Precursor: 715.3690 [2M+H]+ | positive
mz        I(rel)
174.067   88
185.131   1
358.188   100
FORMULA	C18H23N5O3
FRAGMENTS	358.188 C18H24N5O3+, 174.067 C9H8N3O+
SMILES	Cc1cc2ncc(C(=O)NC3CCC(=O)NC3C3CCCO3)c(C)n2n1
INSTRUMENT	Bruker timsTOF Pro 2
COLLISION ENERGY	20/40/60 eV combined
CCS	261.1
